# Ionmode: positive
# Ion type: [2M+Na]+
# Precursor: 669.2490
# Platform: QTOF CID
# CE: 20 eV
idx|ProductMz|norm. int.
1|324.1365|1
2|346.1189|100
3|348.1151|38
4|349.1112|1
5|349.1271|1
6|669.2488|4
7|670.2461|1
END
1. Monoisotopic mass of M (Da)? 323.1288
2. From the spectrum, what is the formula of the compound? C17H22ClNO3
3. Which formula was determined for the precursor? C34H44Cl2N2NaO6+
